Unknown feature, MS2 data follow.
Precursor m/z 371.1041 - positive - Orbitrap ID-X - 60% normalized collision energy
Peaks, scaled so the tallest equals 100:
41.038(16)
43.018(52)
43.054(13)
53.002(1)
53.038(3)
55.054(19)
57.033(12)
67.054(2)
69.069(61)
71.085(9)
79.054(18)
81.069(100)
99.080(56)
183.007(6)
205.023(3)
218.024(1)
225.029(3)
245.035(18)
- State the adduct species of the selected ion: [M+H]+
- Identify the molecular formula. C17H17F3N2O2S
- Molecular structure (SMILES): CC1(C(=O)Nc2nc(-c3cccc(C(F)(F)F)c3)cs2)CCOCC1
